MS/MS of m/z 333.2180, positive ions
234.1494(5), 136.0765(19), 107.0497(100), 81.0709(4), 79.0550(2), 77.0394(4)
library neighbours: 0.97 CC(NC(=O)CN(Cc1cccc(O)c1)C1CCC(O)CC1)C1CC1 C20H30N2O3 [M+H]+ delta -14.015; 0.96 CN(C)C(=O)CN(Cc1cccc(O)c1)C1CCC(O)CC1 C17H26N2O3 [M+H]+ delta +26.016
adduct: [M+H]+
candidate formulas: C19H28N2O3 (+2.2 ppm), C18H33ClO3 (-3.3 ppm), C13H29N6O2P (+5.3 ppm); 19 CHNOPSFCl formulas within 10 ppm
formula: C19H28N2O3
fragments: 234.1494 C14H20NO2+; 136.0765 C8H10NO+; 107.0497 C7H7O+
smiles: CN(C(=O)CN(Cc1cccc(O)c1)C1CCC(O)CC1)C1CC1
name: N-cyclopropyl-2-[(4-hydroxycyclohexyl)[(3-hydroxyphenyl)methyl]amino]-N-methylacetamide
instrument: Bruker timsTOF Pro 2
collision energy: 40 eV
ccs: 182.5
